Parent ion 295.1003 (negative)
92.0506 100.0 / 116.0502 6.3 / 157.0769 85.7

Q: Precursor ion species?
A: [M-H]-
Q: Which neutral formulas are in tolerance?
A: C16H13FN4O (+0.8 ppm), C18H17ClN2 (-1.5 ppm), C19H12N4 (+4.7 ppm), C15H18ClFN2O (-5.4 ppm); 35 CHNOPSFCl formulas within 10 ppm
Q: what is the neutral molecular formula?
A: C16H13FN4O
Q: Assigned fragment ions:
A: 157.0769 C10H9N2-
Q: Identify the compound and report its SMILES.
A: Cc1cc(C(=O)Nc2ccc(F)nc2)nn1-c1ccccc1
Q: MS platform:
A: Bruker timsTOF Pro 2
Q: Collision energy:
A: 40 eV
Q: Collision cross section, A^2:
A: 176.0
